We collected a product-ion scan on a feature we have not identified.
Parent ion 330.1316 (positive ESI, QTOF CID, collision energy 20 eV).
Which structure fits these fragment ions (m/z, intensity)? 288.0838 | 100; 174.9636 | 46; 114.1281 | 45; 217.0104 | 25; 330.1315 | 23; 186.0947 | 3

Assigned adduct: [M+H]+. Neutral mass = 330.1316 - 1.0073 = 329.1243 Da.
50 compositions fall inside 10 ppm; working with C14H23N3O2S2 (+3.5 ppm; RDBE 5).
Here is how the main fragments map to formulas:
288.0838 C11H18N3O2S2+, loss of propene (C3H6)
217.0104 C7H9N2O2S2+, loss of C7H15N
174.9636 C4H3N2O2S2+, loss of C10H21N
114.1281 C7H16N+, loss of C7H8N2O2S2
Compound: CC(C)Oc1nnc(SCC(=O)N2CCCCCCC2)s1; Formula: C14H23N3O2S2
